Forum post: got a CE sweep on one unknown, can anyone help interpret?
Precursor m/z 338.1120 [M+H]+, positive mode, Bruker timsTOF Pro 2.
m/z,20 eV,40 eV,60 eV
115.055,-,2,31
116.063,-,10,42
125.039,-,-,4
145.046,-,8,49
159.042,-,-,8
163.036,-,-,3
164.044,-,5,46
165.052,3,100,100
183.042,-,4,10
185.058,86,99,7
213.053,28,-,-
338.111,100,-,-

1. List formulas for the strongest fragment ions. 213.053 C11H8F3O+, 185.058 C10H8F3+, 164.044 C7H6N3O2+
2. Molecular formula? C16H14F3N3O2
3. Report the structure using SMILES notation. Cc1cc(NC(=O)C2(c3ccc(C(F)(F)F)cc3)CC2)nc(=O)[nH]1
